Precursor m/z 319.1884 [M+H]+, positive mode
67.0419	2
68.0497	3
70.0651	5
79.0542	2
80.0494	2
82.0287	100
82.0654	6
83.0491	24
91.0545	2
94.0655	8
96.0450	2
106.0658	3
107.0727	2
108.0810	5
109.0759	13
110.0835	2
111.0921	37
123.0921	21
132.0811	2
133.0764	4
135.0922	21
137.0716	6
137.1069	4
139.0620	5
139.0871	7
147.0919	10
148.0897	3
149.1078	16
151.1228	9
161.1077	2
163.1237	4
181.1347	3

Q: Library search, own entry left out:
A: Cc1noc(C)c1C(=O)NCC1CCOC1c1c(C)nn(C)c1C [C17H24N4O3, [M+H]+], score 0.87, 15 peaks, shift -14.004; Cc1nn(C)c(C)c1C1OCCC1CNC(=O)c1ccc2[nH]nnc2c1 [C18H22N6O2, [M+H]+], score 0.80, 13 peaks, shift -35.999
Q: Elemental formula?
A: C15H22N6O2
Q: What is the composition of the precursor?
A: C15H23N6O2+
Q: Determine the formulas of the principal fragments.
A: 135.0922 C8H11N2+, 123.0921 C7H11N2+, 111.0921 C6H11N2+, 83.0491 C5H7O+, 82.0287 C4H4NO+
Q: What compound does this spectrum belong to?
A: 1-methyl-N-{[(2S,3R)-2-(1,3,5-trimethyl-1H-pyrazol-4-yl)oxolan-3-yl]methyl}-1H-1,2,3-triazole-5-carboxamide
Q: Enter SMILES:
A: Cc1nn(C)c(C)c1C1OCCC1CNC(=O)c1cnnn1C
Q: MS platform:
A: Bruker timsTOF Pro 2
Q: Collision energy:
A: 60 eV
Q: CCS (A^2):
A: 168.7
